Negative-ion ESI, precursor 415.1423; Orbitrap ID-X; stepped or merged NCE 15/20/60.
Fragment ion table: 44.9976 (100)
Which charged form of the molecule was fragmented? [M+HCOO]-. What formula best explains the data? C19H19FN4O3. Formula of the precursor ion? C20H20FN4O5-. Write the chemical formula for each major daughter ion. 44.9976 CHO2-. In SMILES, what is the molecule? CCOC(=O)c1cn(CC)c2cc(-n3cc(C4CC4)nn3)c(F)cc2c1=O. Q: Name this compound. ethyl 7-(4-cyclopropyl-1H-1,2,3-triazol-1-yl)-1-ethyl-6-fluoro-4-oxo-1,4-dihydroquinoline-3-carboxylate.
